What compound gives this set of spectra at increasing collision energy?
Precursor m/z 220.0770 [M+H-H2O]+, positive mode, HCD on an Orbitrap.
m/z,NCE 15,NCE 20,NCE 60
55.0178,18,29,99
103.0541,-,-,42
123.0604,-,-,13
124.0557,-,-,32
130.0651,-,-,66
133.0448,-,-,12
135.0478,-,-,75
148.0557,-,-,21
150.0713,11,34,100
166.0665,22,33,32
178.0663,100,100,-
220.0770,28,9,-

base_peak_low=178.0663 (C10H9FNO+); base_peak_high=150.0713 (C9H9FN+)
1. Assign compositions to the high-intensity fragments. 178.0663 C10H9FNO+, 166.0665 C9H9FNO+, 150.0713 C9H9FN+, 148.0557 C9H7FN+, 135.0478 C8H6FN+, 133.0448 C9H6F+, 130.0651 C9H8N+, 124.0557 C7H7FN+
2. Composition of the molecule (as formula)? C12H12FNO3
3. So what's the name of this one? 3-(6-fluoro-2-oxo-1,2,3,4-tetrahydroquinolin-1-yl)propanoic acid
4. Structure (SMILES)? O=C(O)CCN1C(=O)CCc2cc(F)ccc21
